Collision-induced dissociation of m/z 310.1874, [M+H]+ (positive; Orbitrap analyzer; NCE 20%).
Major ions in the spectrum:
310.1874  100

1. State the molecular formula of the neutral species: C14H23N5O3
